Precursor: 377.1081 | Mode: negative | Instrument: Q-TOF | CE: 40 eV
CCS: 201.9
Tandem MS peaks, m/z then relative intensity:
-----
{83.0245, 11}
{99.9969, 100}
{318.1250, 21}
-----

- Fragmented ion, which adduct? [M-H]-
- Candidate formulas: C20H18N4O2S (+0.9 ppm), C12H22F3N2O6P (-3.7 ppm), C14H23ClN4O4S (+6.7 ppm), C12H25ClFN2O6P (+8.2 ppm); 140 CHNOPSFCl formulas within 10 ppm
- Formula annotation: C20H18N4O2S
- Product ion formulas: 99.9969 C2H2N3S-
- how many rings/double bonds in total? 14
- Canonical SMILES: COc1ccc(-c2[nH]c3ccccc3c2CCC(=O)Nc2nncs2)cc1
- Molecule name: 3-[2-(4-methoxyphenyl)-1H-indol-3-yl]-N-(1,3,4-thiadiazol-2-yl)propanamide
